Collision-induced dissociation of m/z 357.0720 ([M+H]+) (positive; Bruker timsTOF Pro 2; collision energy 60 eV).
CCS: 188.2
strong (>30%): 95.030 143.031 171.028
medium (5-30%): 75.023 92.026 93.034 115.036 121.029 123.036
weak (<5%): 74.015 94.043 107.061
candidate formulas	C15H14F2N2O4S (+1.4 ppm), C16H15F2O5P (+6.2 ppm), C17H21ClO2S2 (-6.8 ppm); 142 CHNOPSFCl formulas within 10 ppm
formula	C15H14F2N2O4S
fragments	143.031 C7H5F2O+; 115.036 C6H5F2+; 75.023 C6H3+
groups	amide; aniline nitrogen; sulfonamide; benzene ring
name	3-(difluoromethoxy)-N-(4-methanesulfonamidophenyl)benzamide
smiles	CS(=O)(=O)Nc1ccc(NC(=O)c2cccc(OC(F)F)c2)cc1
